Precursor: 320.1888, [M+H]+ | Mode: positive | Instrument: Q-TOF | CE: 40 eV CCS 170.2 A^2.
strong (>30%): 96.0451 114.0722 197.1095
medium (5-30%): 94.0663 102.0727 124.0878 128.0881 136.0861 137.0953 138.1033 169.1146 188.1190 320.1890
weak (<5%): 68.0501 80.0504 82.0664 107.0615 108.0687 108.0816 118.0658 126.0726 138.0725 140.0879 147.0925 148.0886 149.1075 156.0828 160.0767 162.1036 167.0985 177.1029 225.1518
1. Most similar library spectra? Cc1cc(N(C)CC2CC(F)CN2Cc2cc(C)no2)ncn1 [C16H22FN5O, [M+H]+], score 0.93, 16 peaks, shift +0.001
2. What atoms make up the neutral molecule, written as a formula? C16H22FN5O
3. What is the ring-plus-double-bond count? 8
4. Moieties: tertiary amine, pyrrolidine, pyrimidine
5. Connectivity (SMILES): Cc1cc(CN2CC(F)CC2CNc2nc(C)ncc2C)on1
